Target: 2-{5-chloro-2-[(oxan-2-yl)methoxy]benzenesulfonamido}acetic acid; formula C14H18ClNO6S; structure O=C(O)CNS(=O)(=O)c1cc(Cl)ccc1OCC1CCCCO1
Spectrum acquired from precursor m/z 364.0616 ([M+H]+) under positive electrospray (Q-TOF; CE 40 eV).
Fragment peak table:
LARGE | 79.0546 81.0702 142.9898
MEDIUM | 77.0391 99.0810 190.9566
SMALL | 97.0652 114.9947 126.9944 165.0109 166.0171 174.9621
CCS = 176.9
